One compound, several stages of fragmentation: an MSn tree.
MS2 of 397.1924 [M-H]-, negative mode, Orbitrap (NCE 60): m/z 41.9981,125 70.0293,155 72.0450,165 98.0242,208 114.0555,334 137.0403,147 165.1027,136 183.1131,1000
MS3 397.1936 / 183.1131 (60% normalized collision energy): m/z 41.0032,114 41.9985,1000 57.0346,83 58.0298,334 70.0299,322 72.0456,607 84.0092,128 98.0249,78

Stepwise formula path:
C23H26FN2O3-, minus C14H11FO gives C9H15N2O2-
Based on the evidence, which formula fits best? C23H27FN2O3
Assigned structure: C(C)(O)(CNC(=O)C1CCCN(C(=O)Cc2ccccc2)C1)c1ccc(F)cc1
